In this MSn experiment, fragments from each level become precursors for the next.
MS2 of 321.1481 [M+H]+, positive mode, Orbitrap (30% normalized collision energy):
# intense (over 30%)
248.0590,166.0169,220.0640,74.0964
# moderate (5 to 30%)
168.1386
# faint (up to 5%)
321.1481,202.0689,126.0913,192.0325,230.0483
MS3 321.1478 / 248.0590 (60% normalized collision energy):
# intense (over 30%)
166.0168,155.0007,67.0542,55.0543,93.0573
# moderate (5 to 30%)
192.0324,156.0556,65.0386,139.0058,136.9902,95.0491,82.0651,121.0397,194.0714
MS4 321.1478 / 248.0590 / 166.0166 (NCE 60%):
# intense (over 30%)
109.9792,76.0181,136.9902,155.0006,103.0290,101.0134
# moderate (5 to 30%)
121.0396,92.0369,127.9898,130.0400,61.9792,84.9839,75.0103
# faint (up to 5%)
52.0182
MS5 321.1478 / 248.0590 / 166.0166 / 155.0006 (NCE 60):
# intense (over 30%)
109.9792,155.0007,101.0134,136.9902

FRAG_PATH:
C16H22ClN4O+, minus C4H11N gives C12H11ClN3O+, minus C5H6O gives C7H5ClN3+
formula	C16H21ClN4O
smiles	CC(C)N(C)C(=O)C1CCN(c2ncc(C#N)cc2Cl)CC1
